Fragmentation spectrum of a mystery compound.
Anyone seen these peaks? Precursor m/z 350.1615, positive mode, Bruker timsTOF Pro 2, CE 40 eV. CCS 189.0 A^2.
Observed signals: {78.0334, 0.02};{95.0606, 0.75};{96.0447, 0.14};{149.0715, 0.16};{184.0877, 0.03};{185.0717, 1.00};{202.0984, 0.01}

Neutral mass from [M+H]+: 350.1615 - 1.0073 = 349.1542 Da.
Elemental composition C19H19N5O2 (+1.0 ppm, RDBE 13), picked from 54 formulas within 10 ppm.
How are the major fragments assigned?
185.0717 C11H9N2O+, loss of C8H11N3O
149.0715 C8H9N2O+, loss of C11H11N3O
95.0606 C5H7N2+, loss of C14H13N3O2
Candidate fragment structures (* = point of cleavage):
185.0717 *C(=O)c1cnn(C)c1-c1ccccc1
149.0715 *CCC(=O)Nc1ccncc1
95.0606 *Nc1ccncc1
The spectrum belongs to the C19H19N5O2 compound c1ccccc1-c1c(C(=O)NCCC(=O)Nc2ccncc2)cnn1C.
